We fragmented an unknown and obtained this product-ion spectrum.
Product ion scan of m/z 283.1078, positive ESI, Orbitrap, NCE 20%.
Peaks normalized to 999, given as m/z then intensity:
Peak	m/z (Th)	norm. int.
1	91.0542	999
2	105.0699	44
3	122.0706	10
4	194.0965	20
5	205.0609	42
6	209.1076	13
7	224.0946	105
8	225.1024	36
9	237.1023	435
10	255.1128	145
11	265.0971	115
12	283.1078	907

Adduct [M+H]+ -> M = 283.1078 - 1.0073 = 282.1005 Da
The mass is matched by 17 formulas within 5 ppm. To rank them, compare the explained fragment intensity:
C7H16FN6O3P -0.1 ppm, 99%
C16H14N2O3 +0.3 ppm, 99%
C10H15N6O2P +3.9 ppm, 62%
C11H15ClN6O +3.3 ppm, 60%
C12H18F3O2P +3.1 ppm, 59%
Rather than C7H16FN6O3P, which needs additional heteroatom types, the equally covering C16H14N2O3 is selected (+0.3 ppm, RDBE 11).
Diagnostic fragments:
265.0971 C16H13N2O2+, loss of water (H2O)
255.1128 C15H15N2O2+, loss of carbon monoxide (CO)
237.1023 C15H13N2O+, loss of formic acid (or H2O + CO) (CH2O2)
225.1024 C14H13N2O+, loss of C2H2O2
224.0946 C14H12N2O+, loss of C2H3O2
205.0609 C10H9N2O3+, loss of benzene (C6H6)
91.0542 C7H7+, loss of C9H8N2O3; benzyl/tropylium
Substructure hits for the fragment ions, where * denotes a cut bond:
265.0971 *C(=O)COc1nn(Cc2ccccc2)c2ccccc12
237.1023 *COc1nn(Cc2ccccc2)c2ccccc12
225.1024 *Oc1nn(Cc2ccccc2)c2ccccc12
224.0946 *Oc1nn(Cc2ccccc2)c2ccccc12
Hit: bendazac, C16H14N2O3, O=C(O)COc1nn(Cc2ccccc2)c2ccccc12
